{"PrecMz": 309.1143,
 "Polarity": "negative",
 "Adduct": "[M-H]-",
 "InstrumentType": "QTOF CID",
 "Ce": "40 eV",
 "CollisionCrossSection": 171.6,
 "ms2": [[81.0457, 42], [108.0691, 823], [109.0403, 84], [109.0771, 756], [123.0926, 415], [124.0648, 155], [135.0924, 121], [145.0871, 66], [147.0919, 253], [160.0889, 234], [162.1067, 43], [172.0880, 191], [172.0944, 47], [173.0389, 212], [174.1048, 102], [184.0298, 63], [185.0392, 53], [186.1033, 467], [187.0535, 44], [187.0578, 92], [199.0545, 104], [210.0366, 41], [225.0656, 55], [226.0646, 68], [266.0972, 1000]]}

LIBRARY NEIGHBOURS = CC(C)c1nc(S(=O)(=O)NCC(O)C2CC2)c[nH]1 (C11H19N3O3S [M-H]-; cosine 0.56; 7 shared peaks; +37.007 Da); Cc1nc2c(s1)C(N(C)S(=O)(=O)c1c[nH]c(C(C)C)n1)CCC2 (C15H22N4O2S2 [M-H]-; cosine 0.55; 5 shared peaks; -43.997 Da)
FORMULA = C12H18N6O2S
FRAGMENTS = 123.0926 C7H11N2-; 109.0771 C6H9N2-; 108.0691 C6H8N2-
NAME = 1-cyclopropyl-5-({[1-methyl-5-(propan-2-yl)-1H-imidazol-2-yl]sulfonyl}methyl)-1H-1,2,3,4-tetrazole
SMILES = CC(C)c1cnc(S(=O)(=O)Cc2nnnn2C2CC2)n1C
